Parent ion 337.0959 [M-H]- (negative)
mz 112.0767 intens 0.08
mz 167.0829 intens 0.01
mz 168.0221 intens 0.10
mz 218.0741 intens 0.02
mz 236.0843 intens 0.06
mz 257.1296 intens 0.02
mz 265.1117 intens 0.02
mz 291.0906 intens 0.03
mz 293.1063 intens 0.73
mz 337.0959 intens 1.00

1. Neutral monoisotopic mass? 338.1033
2. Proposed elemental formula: C16H19ClN2O4
3. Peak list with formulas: 293.1063 C15H18ClN2O2-, 168.0221 C8H7ClNO-, 112.0767 C6H10NO-
4. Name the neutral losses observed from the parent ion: CO2 (carbon dioxide) to 293.1063
5. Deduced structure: CNC(=O)C1CCC(C(=O)O)N(C(=O)c2cccc(Cl)c2C)C1
6. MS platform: Bruker timsTOF Pro 2
7. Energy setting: 20 eV
8. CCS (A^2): 177.8
